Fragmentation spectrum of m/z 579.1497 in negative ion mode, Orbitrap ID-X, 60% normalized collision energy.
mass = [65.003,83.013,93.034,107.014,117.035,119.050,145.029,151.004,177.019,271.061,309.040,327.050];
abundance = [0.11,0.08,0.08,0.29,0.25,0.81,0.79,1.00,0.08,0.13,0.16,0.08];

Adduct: [M-H]-
Formula: C30H28O12
Precursor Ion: C30H27O12-
Fragments: 151.004 C7H3O4-; 145.029 C9H5O2-; 119.050 C8H7O-
Np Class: Shikimates and Phenylpropanoids; Flavonoids; Flavanones
Smiles: O=C(C=Cc1ccc(O)cc1)OC1C(O)C(CO)OC(Oc2cc(O)c3c(c2)OC(c2ccc(O)cc2)CC3=O)C1O
Name: 7-[3-O-(4-Hydroxycinnamoyl)-beta-D-glucopyranosyloxy]-4',5-dihydroxyflavanone
